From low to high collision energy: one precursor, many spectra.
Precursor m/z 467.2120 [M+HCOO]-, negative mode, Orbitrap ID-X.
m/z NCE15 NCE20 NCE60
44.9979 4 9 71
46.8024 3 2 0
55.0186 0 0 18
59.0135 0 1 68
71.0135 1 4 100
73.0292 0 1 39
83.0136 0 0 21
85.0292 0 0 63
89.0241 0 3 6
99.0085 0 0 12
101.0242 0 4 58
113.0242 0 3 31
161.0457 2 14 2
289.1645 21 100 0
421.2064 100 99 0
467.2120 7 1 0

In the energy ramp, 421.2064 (C19H33O10-) starts as the base peak and 71.0135 (C3H3O2-) ends as it.
{"fragments": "421.2064 C19H33O10-; 161.0457 C6H9O5-; 113.0242 C5H5O3-; 101.0242 C4H5O3-; 99.0085 C4H3O3-; 85.0292 C4H5O2-; 83.0136 C4H3O2-; 73.0292 C3H5O2-", "formula": "C19H34O10", "smiles": "C=CC(CCCCC)OC1OC(COC2OCC(O)C(O)C2O)C(O)C(O)C1O", "name": "1-Octen-3-yl primeveroside", "reported_from": "Sedum sarmentosum, Trifolium subterraneum, Trifolium resupinatum and 2 more"}
